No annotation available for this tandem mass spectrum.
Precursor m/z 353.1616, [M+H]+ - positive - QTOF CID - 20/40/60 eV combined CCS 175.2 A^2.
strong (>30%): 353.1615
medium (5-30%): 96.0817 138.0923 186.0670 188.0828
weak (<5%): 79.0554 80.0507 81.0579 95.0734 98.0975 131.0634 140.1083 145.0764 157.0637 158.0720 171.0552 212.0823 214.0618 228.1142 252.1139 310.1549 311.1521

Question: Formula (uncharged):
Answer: C19H20N4O3
Question: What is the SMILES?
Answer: CCC(C(=O)Nc1ccc(Oc2ncccn2)cc1)c1c(C)noc1C
